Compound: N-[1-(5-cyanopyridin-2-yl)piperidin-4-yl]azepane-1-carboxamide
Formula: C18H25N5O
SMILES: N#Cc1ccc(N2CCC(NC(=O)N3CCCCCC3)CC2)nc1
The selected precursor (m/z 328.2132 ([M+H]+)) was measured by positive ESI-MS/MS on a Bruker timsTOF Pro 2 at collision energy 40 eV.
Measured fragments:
# MODERATE, 5-30%
158.072 [C9H8N3+]
# INTENSE, >30%
83.086 [C6H11+],98.098 [C6H12N+],100.113 [C6H14N+],126.092 [C7H12NO+],132.056 [C7H6N3+],186.104 [C11H12N3+],229.109 [C12H13N4O+]
CCS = 185.2
